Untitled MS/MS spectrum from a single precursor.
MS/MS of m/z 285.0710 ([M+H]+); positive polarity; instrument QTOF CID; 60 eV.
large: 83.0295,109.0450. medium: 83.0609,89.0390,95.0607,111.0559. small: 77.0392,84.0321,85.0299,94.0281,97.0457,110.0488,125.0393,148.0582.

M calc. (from [M+H]+): 285.0710 - 1.0073 = 284.0637 Da
Formula: C12H13FN2O3S, +2.2 ppm, RDBE 7 (one of 46 candidates at 10 ppm).
Breaking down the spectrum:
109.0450 C7H6F+, loss of C5H8N2O3S; fluorobenzyl
95.0607 C5H7N2+, loss of C7H7FO3S
89.0390 C7H5+, loss of C5H9FN2O3S
83.0609 C4H7N2+, loss of C8H7FO3S
ID: O=S(=O)(NCCc1cnoc1)c1c(C)cccc1F  FORMULA: C12H13FN2O3S
Other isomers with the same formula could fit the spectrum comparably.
